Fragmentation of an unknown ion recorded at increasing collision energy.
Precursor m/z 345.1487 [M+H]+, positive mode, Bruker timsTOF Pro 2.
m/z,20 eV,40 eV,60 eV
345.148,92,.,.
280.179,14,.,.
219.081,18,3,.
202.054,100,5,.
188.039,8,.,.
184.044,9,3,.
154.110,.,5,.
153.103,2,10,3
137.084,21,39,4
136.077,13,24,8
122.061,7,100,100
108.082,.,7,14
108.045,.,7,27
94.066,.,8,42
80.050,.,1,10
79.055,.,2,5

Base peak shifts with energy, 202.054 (C8H12NO3S+) first, then 122.061 (C7H8NO+) at the top of the ramp.
Question: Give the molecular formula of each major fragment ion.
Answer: 280.179 C15H24N2O3+, 219.081 C8H15N2O3S+, 202.054 C8H12NO3S+, 153.103 C8H13N2O+, 137.084 C8H11NO+, 136.077 C8H10NO+, 122.061 C7H8NO+, 108.082 C7H10N+
Question: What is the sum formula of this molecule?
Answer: C15H24N2O5S
Question: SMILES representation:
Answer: C1CS(=O)(=O)C2(CN(C(=O)C3(O)CC(C)(C)C3)C2)C1C(=O)NC
